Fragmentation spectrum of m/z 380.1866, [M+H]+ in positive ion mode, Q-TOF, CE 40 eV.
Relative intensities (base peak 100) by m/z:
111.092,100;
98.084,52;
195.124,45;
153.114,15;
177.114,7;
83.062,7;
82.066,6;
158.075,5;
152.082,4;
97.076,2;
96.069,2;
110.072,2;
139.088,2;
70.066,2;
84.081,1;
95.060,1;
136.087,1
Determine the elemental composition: C16H25N7O2S. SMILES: CCCCc1nnc(NC(=O)CN2CCN(Cc3noc(C)n3)CC2)s1.
